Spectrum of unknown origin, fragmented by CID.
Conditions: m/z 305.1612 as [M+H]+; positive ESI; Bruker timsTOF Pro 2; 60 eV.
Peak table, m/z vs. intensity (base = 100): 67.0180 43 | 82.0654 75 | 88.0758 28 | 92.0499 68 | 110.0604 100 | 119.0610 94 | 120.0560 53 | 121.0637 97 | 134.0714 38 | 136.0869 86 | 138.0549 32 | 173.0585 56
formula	C15H20N4O3
groups	amide, lactam, methoxy
smiles	O=C(Nc1nccnc1C1CC1)C1CC(=O)N(CCOC)C1
